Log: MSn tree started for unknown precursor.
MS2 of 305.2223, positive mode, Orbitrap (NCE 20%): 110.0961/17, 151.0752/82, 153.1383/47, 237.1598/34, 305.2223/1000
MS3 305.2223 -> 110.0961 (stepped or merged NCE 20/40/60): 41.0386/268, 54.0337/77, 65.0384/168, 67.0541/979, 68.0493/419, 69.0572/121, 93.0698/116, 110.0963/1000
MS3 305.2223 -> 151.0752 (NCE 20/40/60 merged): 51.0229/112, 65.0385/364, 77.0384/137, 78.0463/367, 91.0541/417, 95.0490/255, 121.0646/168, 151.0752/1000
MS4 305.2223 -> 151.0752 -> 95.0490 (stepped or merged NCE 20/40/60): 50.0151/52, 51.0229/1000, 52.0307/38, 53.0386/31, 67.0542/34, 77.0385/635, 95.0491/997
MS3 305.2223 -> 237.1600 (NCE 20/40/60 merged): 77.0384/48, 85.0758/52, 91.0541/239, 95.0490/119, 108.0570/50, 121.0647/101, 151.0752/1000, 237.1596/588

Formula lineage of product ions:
C18H29N2O2+ -(C11H17NO2)-> C7H12N+
C18H29N2O2+ -(C9H18N2)-> C9H11O2+ -(C3H4O)-> C6H7O+
C18H29N2O2+ -(C5H8)-> C13H21N2O2+
Question: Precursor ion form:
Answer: [M+H]+
Question: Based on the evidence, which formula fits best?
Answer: C18H28N2O2
Question: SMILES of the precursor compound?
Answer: COc1cc(CN2CCN(C3CCCC3)CC2)cc(OC)c1
